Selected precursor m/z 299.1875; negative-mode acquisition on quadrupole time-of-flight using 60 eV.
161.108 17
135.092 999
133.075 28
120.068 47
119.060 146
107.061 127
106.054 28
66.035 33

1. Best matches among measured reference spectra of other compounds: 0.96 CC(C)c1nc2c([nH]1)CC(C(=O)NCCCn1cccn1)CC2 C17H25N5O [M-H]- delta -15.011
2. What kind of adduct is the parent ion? [M-H]-
3. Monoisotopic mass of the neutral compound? 300.1950
4. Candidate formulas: C17H24N4O (-0.8 ppm), C12H24F4N4 (+3.6 ppm), C16H28O5 (+3.7 ppm); 12 CHNOPSFCl formulas within 10 ppm
5. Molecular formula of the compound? C17H24N4O
6. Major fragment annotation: 135.092 C8H11N2-; 120.068 C7H8N2-; 119.060 C7H7N2-; 107.061 C6H7N2-; 66.035 C4H4N-
7. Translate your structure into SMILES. CC(C)c1nc2c([nH]1)CC(C(=O)NCCn1cccc1)CC2
